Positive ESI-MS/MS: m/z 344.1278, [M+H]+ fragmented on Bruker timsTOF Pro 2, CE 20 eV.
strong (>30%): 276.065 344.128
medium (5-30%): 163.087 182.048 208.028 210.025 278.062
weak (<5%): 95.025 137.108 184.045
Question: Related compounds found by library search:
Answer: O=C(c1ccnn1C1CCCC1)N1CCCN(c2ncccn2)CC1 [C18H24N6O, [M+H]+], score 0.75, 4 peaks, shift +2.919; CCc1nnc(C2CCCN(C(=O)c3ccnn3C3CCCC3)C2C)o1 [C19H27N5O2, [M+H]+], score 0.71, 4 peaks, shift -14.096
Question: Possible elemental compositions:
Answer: C17H18ClN5O (+1.6 ppm), C15H23ClN3O2P (-3.3 ppm), C11H19F2N3O7 (+4.1 ppm), C14H24ClF2NO2S (+6.1 ppm); 69 CHNOPSFCl formulas within 10 ppm
Question: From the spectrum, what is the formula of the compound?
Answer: C17H18ClN5O
Question: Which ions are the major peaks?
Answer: 276.065 C12H11ClN5O+; 208.028 C9H7ClN3O+; 182.048 C8H9ClN3+; 163.087 C9H11N2O+; 95.025 C4H3N2O+
Question: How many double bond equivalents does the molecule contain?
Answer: 11
Question: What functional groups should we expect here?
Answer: amide, benzene ring, imidazole, pyrazole, aryl chloride
Question: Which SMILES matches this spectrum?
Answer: Cn1c(NC(=O)c2ccnn2C2CCCC2)nc2cc(Cl)ccc21
